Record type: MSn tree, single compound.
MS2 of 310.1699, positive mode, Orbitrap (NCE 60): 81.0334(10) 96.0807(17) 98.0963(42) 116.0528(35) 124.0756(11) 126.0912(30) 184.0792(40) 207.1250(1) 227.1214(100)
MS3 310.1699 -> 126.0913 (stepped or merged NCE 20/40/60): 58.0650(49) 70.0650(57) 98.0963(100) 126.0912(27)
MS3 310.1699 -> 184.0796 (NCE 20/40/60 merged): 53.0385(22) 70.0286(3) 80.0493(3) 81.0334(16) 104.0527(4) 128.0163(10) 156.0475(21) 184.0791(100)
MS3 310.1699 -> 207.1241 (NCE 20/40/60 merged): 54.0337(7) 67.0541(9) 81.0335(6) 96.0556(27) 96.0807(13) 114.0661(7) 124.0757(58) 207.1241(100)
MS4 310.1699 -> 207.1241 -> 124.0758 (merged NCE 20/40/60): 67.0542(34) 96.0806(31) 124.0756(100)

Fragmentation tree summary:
C14H24N5OS+ -(C7H12N4S)-> C7H12NO+
C14H24N5OS+ -(C5H10N4)-> C9H14NOS+
C14H24N5OS+ -(C4H9NS)-> C10H15N4O+ -(C3H5N3)-> C7H10NO+
Q: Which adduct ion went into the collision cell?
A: [M+H]+
Q: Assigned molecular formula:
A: C14H23N5OS
Q: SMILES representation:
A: n1(C)ncnc1CN1CCCC(C(=O)N2CCSCC2)C1
